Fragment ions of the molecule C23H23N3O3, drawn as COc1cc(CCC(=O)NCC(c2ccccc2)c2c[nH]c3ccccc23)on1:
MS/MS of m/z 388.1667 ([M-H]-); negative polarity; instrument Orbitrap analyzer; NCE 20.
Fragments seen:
**Faint** 96.0082, 98.0239, 132.0444, 137.0345, 206.0956, 218.0960
**Moderate** 41.9979, 110.0238, 112.0395, 138.0185, 169.0605, 205.0880, 220.0751
**Intense** 388.1643
